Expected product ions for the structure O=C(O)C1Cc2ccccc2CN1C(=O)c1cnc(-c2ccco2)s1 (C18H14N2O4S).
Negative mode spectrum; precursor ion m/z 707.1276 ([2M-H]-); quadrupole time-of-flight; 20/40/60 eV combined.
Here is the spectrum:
# ++ 5-30%
216.049 150.002 [C7H4NOS-] 158.061 [C10H8NO-]
# +++ >30%
353.060 [C18H13N2O4S-] 309.070 [C17H13N2O2S-]
Collision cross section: 252.7
